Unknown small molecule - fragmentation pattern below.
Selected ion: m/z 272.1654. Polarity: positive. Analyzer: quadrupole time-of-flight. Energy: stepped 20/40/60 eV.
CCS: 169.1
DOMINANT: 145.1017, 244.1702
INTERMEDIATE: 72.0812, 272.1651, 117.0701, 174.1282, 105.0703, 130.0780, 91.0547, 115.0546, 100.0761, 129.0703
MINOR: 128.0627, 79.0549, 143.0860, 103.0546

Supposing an [M+H-NH3]+ ion, M works out to 272.1654 + 16.0193 = 288.1847 Da.
11 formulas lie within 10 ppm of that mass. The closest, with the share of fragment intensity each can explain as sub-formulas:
C17H24N2O2 +3.1 ppm, 99%
C7H22F2N8O2 +4.5 ppm, 86%
C10H21FN8O +8.5 ppm, 79%
C12H22F2N6 -9.5 ppm, 76%
Selected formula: C17H24N2O2 (error +3.1 ppm, RDBE 7).
Can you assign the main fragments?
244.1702 C16H22NO+, loss of carbon monoxide (CO)
174.1282 C12H16N+, loss of C5H6O2
145.1017 C11H13+, loss of C6H9NO2
130.0780 C10H10+, loss of C7H12NO2
117.0701 C9H9+, loss of C8H13NO2
105.0703 C8H9+, loss of C9H13NO2
72.0812 C4H10N+, loss of C13H12O2
Record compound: 2,2-dimethyl-3-[2-(5,6,7,8-tetrahydronaphthalen-2-yl)acetamido]propanamide [C17H24N2O2] CC(C)(CNC(=O)Cc1ccc2c(c1)CCCC2)C(N)=O
